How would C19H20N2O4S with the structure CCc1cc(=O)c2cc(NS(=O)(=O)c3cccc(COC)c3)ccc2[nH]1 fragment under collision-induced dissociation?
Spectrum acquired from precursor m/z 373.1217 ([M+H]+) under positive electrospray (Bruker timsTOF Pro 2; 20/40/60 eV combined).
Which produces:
mz | Int. | annotation
----- | ----- | -----
161.084 | 57 | 
188.096 | 50 | C11H12N2O+
262.111 | 12 | 
276.126 | 21 | 
277.134 | 22 | 
341.096 | 18 | C18H17N2O3S+
373.122 | 100 | C19H21N2O4S+
CCS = 185.7
